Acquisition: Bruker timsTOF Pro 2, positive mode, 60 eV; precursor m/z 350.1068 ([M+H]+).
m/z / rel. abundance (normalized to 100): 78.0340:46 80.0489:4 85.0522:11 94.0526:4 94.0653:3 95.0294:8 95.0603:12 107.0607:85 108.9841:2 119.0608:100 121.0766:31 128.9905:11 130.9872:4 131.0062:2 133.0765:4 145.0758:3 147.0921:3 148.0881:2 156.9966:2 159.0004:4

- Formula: C17H17ClFN3O2
- Best-matching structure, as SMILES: O=C(COc1ccc(F)cc1Cl)N1CCN(c2ccccn2)CC1
